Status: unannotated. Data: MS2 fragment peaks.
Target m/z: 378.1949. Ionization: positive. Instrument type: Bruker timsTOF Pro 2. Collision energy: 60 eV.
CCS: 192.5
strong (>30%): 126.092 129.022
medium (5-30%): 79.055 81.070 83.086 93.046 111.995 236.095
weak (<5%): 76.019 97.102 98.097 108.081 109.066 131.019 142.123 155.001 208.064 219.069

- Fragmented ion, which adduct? [M+H]+
- what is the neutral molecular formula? C20H28ClN3O2
- Please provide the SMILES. O=C(CC1CCCCC1)NC1CCC(C(=O)Nc2ncccc2Cl)CC1
- Molecule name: N-(3-chloropyridin-2-yl)-4-(2-cyclohexylacetamido)cyclohexane-1-carboxamide
